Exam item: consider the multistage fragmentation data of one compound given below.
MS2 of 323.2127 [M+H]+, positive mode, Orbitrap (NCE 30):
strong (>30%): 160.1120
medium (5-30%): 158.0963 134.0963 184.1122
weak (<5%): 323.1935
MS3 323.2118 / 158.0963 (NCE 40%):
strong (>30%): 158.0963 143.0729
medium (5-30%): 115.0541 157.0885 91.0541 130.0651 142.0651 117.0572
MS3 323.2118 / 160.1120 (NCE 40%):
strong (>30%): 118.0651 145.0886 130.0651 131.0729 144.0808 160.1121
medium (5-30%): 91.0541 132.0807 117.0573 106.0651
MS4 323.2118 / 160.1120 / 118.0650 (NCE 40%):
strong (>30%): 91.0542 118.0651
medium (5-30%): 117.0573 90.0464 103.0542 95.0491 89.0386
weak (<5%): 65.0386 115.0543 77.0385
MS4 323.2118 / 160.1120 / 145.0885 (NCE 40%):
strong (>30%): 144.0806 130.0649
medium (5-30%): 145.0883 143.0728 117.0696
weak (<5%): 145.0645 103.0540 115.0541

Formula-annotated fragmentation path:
C21H27N2O+, minus C10H15NO gives C11H12N+
C21H27N2O+, minus C10H13NO gives C11H14N+, minus C3H6 gives C8H8N+
C21H27N2O+, minus C10H13NO gives C11H14N+, minus CH3 gives C10H11N+
{"formula": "C21H26N2O", "smiles": "Cc1ccc(NCC(O)Cn2c(C)c(C)c3ccccc32)cc1C"}
